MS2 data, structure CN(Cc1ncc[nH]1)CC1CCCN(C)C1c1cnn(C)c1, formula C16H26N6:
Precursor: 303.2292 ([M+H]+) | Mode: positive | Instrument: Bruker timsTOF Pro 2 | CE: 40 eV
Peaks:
81.046 (int. 1.00) (C4H5N2+) | 124.088 (int. 0.46) (C6H10N3+) | 95.061 (int. 0.12) (C5H7N2+) | 135.093 (int. 0.06) (C8H11N2+) | 192.151 (int. 0.05) (C11H18N3+) | 110.098 (int. 0.03) (C7H12N+) | 180.151 (int. 0.03) (C10H18N3+) | 149.108 (int. 0.03) (C9H13N2+)
CCS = 170.9
